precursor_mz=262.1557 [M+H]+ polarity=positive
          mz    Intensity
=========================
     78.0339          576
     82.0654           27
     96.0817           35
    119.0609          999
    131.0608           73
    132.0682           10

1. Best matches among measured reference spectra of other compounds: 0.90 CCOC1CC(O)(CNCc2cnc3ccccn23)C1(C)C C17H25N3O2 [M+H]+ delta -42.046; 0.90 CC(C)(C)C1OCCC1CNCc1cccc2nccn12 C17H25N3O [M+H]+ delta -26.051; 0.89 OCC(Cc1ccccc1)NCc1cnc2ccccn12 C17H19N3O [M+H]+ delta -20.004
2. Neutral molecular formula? C14H19N3O2
3. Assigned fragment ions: 131.0608 C8H7N2+, 119.0609 C7H7N2+, 78.0339 C5H4N+
4. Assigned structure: OC1(CNCc2cnc3ccccn23)CCOCC1
5. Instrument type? Bruker timsTOF Pro 2
6. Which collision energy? 60 eV
7. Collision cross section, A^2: 162.1
